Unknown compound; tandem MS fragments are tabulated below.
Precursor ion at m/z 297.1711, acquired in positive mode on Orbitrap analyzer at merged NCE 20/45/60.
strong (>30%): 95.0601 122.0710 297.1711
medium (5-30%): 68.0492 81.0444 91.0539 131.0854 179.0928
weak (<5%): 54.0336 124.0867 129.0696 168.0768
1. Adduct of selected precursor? [M+H]+
2. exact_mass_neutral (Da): 296.1637
3. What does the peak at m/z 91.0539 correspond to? C7H7+
4. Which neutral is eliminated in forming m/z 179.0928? C9H10
5. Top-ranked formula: C17H20N4O
6. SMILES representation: CNc1nc(C)cc(C(=O)N2CCC(c3ccccc3)C2)n1
